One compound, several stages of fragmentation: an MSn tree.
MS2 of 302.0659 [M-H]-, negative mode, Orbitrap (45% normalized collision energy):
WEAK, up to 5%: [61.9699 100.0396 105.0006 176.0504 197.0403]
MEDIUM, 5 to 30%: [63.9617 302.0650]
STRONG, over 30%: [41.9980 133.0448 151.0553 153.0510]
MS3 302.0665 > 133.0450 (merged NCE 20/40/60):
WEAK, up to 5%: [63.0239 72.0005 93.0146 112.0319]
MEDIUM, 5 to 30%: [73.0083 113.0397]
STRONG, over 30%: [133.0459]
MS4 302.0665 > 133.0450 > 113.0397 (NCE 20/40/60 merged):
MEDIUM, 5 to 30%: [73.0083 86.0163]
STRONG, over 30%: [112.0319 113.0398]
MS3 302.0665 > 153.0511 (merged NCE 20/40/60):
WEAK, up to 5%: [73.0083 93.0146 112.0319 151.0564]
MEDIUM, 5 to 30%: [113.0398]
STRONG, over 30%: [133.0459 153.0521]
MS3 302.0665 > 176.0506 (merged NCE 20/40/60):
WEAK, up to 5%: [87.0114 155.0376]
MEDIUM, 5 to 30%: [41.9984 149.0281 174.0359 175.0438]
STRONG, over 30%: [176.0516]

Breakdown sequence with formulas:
C13H14F2NO3S- -(C4H8FNO3S)-> C9H6F- -(FH)-> C9H5-
C13H14F2NO3S- -(C4H7NO3S)-> C9H7F2-
FORMULA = C13H15F2NO3S
SMILES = CCCS(=O)(=O)NC(=O)c1cc(C2CC2)c(F)cc1F
